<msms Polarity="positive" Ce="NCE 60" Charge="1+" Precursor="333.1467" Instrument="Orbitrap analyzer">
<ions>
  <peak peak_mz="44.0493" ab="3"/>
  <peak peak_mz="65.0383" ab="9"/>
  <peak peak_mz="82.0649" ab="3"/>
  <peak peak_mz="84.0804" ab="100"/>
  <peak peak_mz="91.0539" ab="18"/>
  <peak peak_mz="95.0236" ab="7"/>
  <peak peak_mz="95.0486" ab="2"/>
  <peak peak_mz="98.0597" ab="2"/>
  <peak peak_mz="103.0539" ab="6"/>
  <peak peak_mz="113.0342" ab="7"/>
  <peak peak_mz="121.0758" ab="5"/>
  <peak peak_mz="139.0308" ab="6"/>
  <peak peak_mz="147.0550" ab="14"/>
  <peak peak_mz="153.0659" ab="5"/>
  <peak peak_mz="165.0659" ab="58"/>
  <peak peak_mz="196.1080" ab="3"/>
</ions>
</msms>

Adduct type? [M+H]+
Deduce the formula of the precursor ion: C17H22ClN4O+
Fragment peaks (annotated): 147.0550 C8H7N2O+, 95.0236 C4H3N2O+, 91.0539 C7H7+, 84.0804 C5H10N+, 65.0383 C5H5+
What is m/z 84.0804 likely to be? C5H10N+
Molecular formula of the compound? C17H21ClN4O
Substructures: amide; tertiary amine; benzene ring; pyrrolidine; pyrazole; aryl chloride
Structure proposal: CN1CCCC1c1cc(C(=O)NCCc2ccc(Cl)cc2)n[nH]1
